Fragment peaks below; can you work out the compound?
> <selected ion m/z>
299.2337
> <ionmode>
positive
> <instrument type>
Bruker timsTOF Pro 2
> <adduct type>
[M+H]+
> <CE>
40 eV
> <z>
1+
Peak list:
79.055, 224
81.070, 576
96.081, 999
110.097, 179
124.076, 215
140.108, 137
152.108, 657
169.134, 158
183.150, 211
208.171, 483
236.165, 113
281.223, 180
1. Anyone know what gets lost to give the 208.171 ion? C3H9NO2
2. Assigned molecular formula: C16H30N2O3
3. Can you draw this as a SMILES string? COCC1(CN2CCCC(O)(CC(=O)N(C)C)C2)CCC1
